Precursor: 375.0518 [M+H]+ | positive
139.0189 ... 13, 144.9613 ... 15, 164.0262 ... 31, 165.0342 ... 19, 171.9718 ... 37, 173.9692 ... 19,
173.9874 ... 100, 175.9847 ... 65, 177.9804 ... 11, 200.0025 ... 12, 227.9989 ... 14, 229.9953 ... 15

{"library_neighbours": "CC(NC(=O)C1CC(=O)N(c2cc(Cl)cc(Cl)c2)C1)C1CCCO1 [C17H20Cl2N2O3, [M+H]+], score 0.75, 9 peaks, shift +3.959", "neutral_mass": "374.0436", "formula": "C15H16Cl2N2O5", "fragments": "227.9989 C10H8Cl2NO+; 200.0025 C9H8Cl2N+; 173.9874 C7H6Cl2N+; 171.9718 C7H4Cl2N+; 164.0262 C9H7ClN+; 144.9613 C6H3Cl2+", "smiles": "COC(C)(C(=O)O)C(=O)NC1CCN(c2ccc(Cl)c(Cl)c2)C1=O", "instrument": "Bruker timsTOF Pro 2", "collision_energy": "60 eV", "ccs": "188.2"}
